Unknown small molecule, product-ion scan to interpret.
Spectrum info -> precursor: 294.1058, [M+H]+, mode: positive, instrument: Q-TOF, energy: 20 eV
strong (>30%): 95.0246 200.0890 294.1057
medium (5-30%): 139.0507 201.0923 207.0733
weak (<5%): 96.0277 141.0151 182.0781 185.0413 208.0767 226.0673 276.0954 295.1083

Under [M+H]+, neutral M equals 294.1058 - 1.0073 = 293.0985 Da.
Mass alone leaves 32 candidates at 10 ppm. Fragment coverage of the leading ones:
C11H14F3N3O3 -0.7 ppm, 83%
C14H13F2N3O2 +3.2 ppm, 92%
C7H10F3N9O +8.5 ppm, 86%
The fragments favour C14H13F2N3O2 (+3.2 ppm; RDBE 9).
Identify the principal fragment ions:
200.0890 C10H12F2NO+, loss of C4H2N2O
182.0781 C10H10F2N+, loss of C4H4N2O2
139.0507 C6H7N2O2+, loss of C8H7F2N
Final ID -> O=C(c1cn[nH]c1)N1CCOC(c2ccc(F)c(F)c2)C1 | C14H13F2N3O2
